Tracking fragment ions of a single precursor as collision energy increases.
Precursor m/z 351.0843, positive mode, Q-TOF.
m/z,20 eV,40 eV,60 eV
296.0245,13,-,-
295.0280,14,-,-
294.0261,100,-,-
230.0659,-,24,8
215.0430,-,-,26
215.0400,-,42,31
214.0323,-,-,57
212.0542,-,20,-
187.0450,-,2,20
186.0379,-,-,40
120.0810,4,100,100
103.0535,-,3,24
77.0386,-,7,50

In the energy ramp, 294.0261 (C13H12NO3S2+) starts as the base peak and 120.0810 (C8H10N+) ends as it.
{"adduct": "[M+H]+", "fragments": "294.0261 C13H12NO3S2+, 215.0400 C12H9NOS+, 214.0323 C12H8NOS+, 186.0379 C11H8NS+, 120.0810 C8H10N+, 103.0535 C8H7+, 77.0386 C6H5+", "formula": "C16H18N2O3S2", "smiles": "Cc1cccc(NC(=O)c2sccc2S(=O)(=O)NC2CC2)c1C"}
